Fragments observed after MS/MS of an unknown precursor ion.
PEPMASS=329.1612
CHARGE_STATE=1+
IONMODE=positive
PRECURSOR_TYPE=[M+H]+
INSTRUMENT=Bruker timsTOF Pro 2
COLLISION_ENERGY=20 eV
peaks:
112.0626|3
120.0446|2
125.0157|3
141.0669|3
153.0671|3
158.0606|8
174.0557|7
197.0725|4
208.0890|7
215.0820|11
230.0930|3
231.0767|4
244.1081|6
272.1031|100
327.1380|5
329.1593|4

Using [M+H]+, the arithmetic 329.1612 - 1.0073 gives 328.1539 Da for M.
Elemental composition C17H20N4O3 (+1.2 ppm, RDBE 10), picked from 46 formulas within 10 ppm.
Working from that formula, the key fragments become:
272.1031 C14H14N3O3+, loss of C3H7N
244.1081 C13H14N3O2+, loss of C4H7NO
230.0930 C12H12N3O2+, loss of C5H9NO
215.0820 C12H11N2O2+, loss of C5H10N2O
208.0890 C13H10N3+, loss of C4H11NO3
158.0606 C10H8NO+, loss of C7H13N3O2
153.0671 C7H9N2O2+, loss of C10H12N2O
112.0626 C5H8N2O+, loss of C12H13N2O2
Assigned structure Cn1c(CNc2ccccc2C(=O)NC2CC2)cc(=O)n(C)c1=O; molecular formula C17H20N4O3.
